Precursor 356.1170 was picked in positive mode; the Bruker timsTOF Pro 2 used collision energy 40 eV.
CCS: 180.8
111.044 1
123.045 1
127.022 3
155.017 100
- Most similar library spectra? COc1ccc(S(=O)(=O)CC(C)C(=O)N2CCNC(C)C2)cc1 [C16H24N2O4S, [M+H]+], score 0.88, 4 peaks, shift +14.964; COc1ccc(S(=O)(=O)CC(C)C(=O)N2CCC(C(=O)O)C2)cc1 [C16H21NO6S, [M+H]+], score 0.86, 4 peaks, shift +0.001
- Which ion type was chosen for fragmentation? [M+H]+
- Formulas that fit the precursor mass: C11H16F3N5O5 (-1.8 ppm), C16H21NO6S (+2.2 ppm), C13H20ClF2N3O4 (-3.7 ppm), C15H22N3O3PS (-6.3 ppm), C16H22ClN3O2S (-6.8 ppm); 85 CHNOPSFCl formulas within 10 ppm
- What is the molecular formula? C16H21NO6S
- Peak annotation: 155.017 C7H7O2S+
- Proposed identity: (2R)-1-[3-(4-methoxybenzenesulfonyl)-2-methylpropanoyl]pyrrolidine-2-carboxylic acid
- Structure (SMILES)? COc1ccc(S(=O)(=O)CC(C)C(=O)N2CCCC2C(=O)O)cc1
